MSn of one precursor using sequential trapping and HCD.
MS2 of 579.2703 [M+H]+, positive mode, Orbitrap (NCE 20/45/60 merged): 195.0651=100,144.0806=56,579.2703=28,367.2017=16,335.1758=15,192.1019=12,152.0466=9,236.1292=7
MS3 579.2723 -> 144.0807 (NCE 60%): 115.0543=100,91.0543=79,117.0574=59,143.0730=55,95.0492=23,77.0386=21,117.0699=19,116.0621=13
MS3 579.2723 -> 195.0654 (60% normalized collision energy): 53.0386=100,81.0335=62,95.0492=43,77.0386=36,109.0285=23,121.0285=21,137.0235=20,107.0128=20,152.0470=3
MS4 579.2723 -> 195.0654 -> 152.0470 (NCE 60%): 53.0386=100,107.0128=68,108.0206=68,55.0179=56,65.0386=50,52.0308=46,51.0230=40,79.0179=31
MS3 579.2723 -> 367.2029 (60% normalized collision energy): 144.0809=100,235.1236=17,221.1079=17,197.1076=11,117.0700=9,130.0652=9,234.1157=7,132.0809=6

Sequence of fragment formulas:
C32H39N2O8+ -(C22H29NO8)-> C10H10N+
C32H39N2O8+ -(C22H28N2O4)-> C10H11O4+ -(C2H3O)-> C8H8O3+
C32H39N2O8+ -(C10H12O5)-> C22H27N2O3+
{"formula": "C32H38N2O8", "class": "Alkaloids and derivatives / Yohimbine alkaloids", "np_class": "Alkaloids > Tryptophan alkaloids", "smiles": "COC(=O)C1C2CC3c4[nH]c5ccccc5c4CCN3CC2CC(OC(=O)c2cc(OC)c(OC)c(OC)c2)C1OC", "name": "Deserpidine"}
